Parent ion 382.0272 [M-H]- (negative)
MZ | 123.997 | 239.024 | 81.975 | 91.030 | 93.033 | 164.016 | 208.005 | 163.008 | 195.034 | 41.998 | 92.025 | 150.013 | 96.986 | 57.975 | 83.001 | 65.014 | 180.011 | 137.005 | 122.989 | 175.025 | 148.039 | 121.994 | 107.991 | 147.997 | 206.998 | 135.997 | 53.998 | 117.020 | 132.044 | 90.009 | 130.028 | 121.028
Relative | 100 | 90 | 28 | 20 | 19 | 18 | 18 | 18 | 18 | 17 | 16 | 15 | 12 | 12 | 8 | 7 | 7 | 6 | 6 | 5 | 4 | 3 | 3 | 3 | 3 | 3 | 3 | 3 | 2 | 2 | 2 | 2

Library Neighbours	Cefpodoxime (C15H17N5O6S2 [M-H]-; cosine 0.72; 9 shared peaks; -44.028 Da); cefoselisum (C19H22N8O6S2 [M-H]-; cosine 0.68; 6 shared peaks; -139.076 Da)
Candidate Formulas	C8H13F4N5O4S2 (-0.1 ppm), C14H11F5NO4P (-0.3 ppm), C13H13N5O5S2 (-3.5 ppm); 91 CHNOPSFCl formulas within 5 ppm
Formula	C13H13N5O5S2
Class	Beta lactams
Smiles	O(C)N=C(C(=O)NC1C(=O)N2C(C(=O)O)=CCSC12)c1csc(N)n1
Name	ceftizoxime
Instrument	Orbitrap ID-X, MSn scans merged into one pseudo-MS2
Collision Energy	stepped or merged NCE 15/20/40/60
